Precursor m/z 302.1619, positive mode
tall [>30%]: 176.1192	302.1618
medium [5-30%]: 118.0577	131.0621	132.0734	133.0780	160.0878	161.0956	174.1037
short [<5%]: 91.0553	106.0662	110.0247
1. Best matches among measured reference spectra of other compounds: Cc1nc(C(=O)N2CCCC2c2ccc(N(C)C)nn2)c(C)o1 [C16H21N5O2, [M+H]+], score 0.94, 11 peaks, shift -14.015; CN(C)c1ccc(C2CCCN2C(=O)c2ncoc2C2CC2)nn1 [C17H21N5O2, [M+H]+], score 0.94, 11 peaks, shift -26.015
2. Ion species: [M+H]+
3. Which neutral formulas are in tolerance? C12H20FN5O3 (-1.3 ppm), C15H19N5O2 (+2.5 ppm), C9H21F2N5O4 (-5.1 ppm); 22 CHNOPSFCl formulas within 10 ppm
4. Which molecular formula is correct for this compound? C15H19N5O2
5. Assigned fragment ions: 176.1192 C10H14N3+; 174.1037 C10H12N3+; 160.0878 C9H10N3+; 133.0780 C8H9N2+; 131.0621 C8H7N2+; 110.0247 C5H4NO2+
6. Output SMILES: Cc1ocnc1C(=O)N1CCCC1c1ccc(N(C)C)nn1
7. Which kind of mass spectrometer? Bruker timsTOF Pro 2
8. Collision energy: 20/40/60 eV combined
9. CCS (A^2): 170.0
